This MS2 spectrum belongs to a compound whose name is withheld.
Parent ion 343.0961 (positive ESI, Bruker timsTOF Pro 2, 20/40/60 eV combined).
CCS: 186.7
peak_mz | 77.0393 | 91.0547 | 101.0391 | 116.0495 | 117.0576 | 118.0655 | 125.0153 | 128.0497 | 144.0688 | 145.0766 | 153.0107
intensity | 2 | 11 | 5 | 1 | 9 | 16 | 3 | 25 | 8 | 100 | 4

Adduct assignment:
[M+H]+
Q: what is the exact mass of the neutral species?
342.0884
Label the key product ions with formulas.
153.0107 C8H6ClO+; 118.0655 C8H8N+; 117.0576 C8H7N+; 101.0391 C8H5+; 91.0547 C7H7+
Formula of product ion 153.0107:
C8H6ClO+
Which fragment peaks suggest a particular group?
125.0153 = chlorobenzyl
Molecular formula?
C17H15ClN4O2
Deduced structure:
Cc1c(Cl)cccc1C(=O)Nc1ccc(-n2cc(CO)nn2)cc1
